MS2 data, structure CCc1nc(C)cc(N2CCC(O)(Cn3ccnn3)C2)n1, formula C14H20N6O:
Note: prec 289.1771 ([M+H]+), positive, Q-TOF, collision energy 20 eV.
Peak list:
strong (>30%): 204.1503 289.1778
medium (5-30%): 150.1032 164.1188 206.1297 220.1451 221.1531 261.1723
weak (<5%): 151.1111 178.1345
